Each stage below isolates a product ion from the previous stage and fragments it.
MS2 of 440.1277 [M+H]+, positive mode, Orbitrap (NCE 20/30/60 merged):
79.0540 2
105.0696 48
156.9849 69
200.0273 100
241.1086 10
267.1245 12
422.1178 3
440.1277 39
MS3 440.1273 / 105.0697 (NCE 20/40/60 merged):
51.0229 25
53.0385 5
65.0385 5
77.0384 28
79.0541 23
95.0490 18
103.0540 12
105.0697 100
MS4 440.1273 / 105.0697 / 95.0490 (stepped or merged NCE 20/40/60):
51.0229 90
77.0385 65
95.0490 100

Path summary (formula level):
C22H20ClFN5O2+, minus C14H11ClFN5O2 gives C8H9+
So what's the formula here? C22H19ClFN5O2. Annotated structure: Cc1cccc(Cn2cnc3c(cnn3CCNC(=O)c3c(F)cccc3Cl)c2=O)c1.
